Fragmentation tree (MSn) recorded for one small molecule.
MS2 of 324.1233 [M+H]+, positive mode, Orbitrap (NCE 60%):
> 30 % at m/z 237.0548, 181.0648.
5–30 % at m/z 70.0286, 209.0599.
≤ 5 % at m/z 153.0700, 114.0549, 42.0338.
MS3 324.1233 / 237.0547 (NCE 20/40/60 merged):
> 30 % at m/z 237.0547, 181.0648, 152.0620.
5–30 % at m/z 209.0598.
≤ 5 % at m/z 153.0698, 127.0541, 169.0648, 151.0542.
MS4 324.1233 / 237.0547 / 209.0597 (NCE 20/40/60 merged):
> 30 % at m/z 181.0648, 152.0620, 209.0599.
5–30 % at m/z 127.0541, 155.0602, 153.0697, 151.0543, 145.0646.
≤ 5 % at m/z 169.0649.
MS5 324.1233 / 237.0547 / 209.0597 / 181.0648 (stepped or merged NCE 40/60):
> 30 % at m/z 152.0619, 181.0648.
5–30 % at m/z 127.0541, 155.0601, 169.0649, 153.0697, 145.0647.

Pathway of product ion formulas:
C19H18NO4+, minus C4H9NO gives C15H9O3+, minus CO gives C14H9O2+, minus CO gives C13H9O+
formula: C19H17NO4
class: 2-arylbenzofuran flavonoids
smiles: O=C(c1c(-c2ccccc2)oc2ccc(O)cc12)N1CCOCC1
